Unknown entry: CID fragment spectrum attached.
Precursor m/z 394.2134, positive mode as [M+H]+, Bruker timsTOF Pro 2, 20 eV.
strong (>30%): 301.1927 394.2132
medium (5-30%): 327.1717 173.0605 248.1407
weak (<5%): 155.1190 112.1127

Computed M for [M+H]+: 394.2134 - 1.0073 = 393.2061
Considering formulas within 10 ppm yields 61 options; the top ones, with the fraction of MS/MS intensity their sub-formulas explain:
C17H33Cl2N5O -0.2 ppm, 100%
C16H27N9OS +0.5 ppm, 100%
C20H28FN3O4 -0.7 ppm, 100%
C23H27N3O3 +2.2 ppm, 100%
Tie-break: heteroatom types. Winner C23H27N3O3 (+2.2 ppm, RDBE 12); runner-up C17H33Cl2N5O needs more element kinds.
Top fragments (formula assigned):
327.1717 C19H23N2O3+, loss of C4H5N
301.1927 C18H25N2O2+, loss of C5H3NO
248.1407 C13H18N3O2+, loss of C10H10O
173.0605 C11H9O2+, loss of C12H19N3O
Explained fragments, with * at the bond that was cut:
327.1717 *C(=O)N1CCCC(CCNC(=O)c2oc3c(C)cccc3c2C)C1
301.1927 *N1CCCC(CCNC(=O)c2oc3c(C)cccc3c2C)C1
248.1407 *C(=O)NCCC1CCCN(C(=O)c2ccc[nH]2)C1
173.0605 *C(=O)c1oc2c(C)cccc2c1C
Final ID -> Cc1c(C(=O)NCCC2CCCN(C(=O)c3ccc[nH]3)C2)oc2c(C)cccc12 | C23H27N3O3
